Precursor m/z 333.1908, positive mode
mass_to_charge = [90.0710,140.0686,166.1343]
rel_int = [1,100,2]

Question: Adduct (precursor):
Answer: [M+H]+
Question: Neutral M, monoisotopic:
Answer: 332.1824
Question: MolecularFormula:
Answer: C15H23F3N4O
Question: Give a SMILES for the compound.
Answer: O=C(C(C)N(C)CC(F)(F)F)N1CCC(c2c[nH]nc2C)CC1
Question: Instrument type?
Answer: Bruker timsTOF Pro 2
Question: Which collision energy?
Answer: 40 eV
Question: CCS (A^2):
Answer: 179.6
